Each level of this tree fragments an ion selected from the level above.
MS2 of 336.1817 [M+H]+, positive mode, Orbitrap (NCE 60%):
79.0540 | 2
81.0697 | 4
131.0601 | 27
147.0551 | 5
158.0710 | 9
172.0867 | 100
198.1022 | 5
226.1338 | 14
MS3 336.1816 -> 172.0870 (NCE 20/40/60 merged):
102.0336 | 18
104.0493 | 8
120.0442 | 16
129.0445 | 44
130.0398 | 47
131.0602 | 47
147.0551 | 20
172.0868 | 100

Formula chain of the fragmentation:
C19H22N5O+ -(C9H12N2O)-> C10H10N3+
Question: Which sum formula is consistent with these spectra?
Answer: C19H21N5O
Question: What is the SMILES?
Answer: c1(C)cnc(OCC2CCCN(c3cnc4ccccc4n3)C2)nc1
